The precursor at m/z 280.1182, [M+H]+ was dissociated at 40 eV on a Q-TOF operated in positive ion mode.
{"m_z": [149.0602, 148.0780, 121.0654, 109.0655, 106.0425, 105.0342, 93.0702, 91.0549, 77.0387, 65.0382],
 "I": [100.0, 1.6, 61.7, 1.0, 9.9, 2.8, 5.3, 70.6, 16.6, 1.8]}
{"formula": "C14H17NO5", "smiles": "C(=O)(NC1CCOC1C(=O)O)c1ccc(C)c(OC)c1"}
